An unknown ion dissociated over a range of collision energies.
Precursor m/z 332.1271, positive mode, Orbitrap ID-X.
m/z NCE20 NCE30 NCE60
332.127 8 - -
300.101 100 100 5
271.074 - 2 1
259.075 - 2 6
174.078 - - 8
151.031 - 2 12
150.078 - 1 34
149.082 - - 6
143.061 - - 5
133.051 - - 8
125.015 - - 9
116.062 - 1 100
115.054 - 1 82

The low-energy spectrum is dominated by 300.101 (C15H15ClN5+), the high-energy spectrum by 116.062 (C9H8+).
ADDUCT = [M+H]+
FRAGMENTS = 300.101 C15H15ClN5+; 151.031 C9H8Cl+; 150.078 C6H8N5+; 116.062 C9H8+; 115.054 C9H7+
FORMULA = C16H18ClN5O
SMILES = COC(C)(CNc1ncnc2c1cnn2C)c1cccc(Cl)c1
